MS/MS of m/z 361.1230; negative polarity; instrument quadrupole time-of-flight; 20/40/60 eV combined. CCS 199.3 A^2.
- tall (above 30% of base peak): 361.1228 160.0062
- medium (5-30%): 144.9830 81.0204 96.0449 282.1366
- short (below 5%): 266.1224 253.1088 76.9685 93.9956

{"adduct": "[M-H]-", "formula": "C18H22N2O4S", "precursor_ion": "C18H21N2O4S-", "rdbe": "9", "smiles": "c1(C(C)NC(=O)c2ccc(S(=O)(=O)NC)o2)ccc2c(c1)CCCC2"}
